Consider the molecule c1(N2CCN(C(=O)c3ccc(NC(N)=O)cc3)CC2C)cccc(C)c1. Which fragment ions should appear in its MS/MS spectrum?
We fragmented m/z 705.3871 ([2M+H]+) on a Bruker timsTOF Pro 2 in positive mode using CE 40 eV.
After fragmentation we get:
mz	Abundance
163.0495	100
163.0525	20
191.1549	13
353.1960	98
